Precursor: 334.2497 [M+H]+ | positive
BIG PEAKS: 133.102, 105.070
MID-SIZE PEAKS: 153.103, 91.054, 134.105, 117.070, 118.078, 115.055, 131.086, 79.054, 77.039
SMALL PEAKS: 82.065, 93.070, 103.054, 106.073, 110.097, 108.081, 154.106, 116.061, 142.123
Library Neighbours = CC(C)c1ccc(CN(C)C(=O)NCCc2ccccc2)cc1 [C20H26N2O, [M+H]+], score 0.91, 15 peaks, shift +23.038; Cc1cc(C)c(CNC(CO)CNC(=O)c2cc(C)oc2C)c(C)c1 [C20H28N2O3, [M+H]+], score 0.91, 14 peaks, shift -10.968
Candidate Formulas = C19H31N3O2 (+2.4 ppm), C14H32ClN7 (+5.0 ppm), C16H35N3O2S (-7.7 ppm); 11 CHNOPSFCl formulas within 10 ppm
Formula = C19H31N3O2
Diagnostic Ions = 91.054 = benzyl/tropylium, 77.039 = phenyl
Rdbe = 6
Groups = methoxy, tertiary amine, urea, benzene ring, pyrrolidine
Smiles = COCCN1CCC(CNC(=O)NCc2c(C)cc(C)cc2C)C1
Instrument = Bruker timsTOF Pro 2
Collision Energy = 60 eV
Ccs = 182.1
